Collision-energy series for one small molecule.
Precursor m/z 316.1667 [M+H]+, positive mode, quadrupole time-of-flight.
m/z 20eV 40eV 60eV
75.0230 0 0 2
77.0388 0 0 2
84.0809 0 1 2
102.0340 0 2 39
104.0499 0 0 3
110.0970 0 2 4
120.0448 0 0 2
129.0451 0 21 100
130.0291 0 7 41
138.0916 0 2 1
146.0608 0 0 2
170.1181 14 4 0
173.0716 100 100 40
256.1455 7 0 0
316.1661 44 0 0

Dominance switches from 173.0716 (C10H9N2O+) to 129.0451 (C8H5N2+) across the collision energy range.
{"formula": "C17H21N3O3", "smiles": "COC(=O)C1CCCCN1CCn1cnc2ccccc2c1=O"}
